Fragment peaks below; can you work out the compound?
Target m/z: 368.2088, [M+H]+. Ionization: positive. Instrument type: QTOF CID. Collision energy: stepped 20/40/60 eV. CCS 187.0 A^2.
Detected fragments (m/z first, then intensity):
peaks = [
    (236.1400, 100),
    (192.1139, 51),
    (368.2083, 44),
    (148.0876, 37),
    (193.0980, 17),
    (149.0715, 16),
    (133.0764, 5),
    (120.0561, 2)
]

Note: [M+H]+ assumed; M = 368.2088 - 1.0073 = 367.2015 Da.
Of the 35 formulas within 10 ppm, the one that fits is C20H25N5O2 (+1.9 ppm, RDBE 11).
Can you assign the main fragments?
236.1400 C12H18N3O2+, loss of C8H8N2
193.0980 C10H13N2O2+, loss of C10H13N3
192.1139 C10H14N3O+, loss of C10H12N2O
149.0715 C8H9N2O+, loss of C12H17N3O
148.0876 C8H10N3+, loss of C12H16N2O2
Proposed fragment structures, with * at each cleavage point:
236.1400 *CCNC(=O)c1nn(C)c2c1CC(C)OC2C
193.0980 *C(=O)c1nn(C)c2c1CC(C)OC2C
Compound: Cc1nc2ccccc2n1CCNC(=O)c1nn(C)c2c1CC(C)OC2C; Formula: C20H25N5O2
